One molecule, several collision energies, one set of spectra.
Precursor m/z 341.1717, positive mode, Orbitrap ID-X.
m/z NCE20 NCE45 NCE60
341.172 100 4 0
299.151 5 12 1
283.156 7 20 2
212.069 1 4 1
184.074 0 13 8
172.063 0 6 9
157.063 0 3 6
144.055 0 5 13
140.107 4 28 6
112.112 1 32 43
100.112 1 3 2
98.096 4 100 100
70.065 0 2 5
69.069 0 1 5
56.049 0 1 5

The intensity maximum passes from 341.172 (C17H21N6O2+) at low energy to 98.096 (C6H12N+) at high energy.
Q: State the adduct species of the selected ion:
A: [M+H]+
Q: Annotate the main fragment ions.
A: 184.074 C10H8N4+; 144.055 C8H6N3+; 140.107 C8H14NO+; 112.112 C7H14N+; 98.096 C6H12N+
Q: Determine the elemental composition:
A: C17H20N6O2
Q: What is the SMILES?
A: CC1CCCN(C(=O)Cn2c(-c3nonc3N)nc3ccccc32)C1
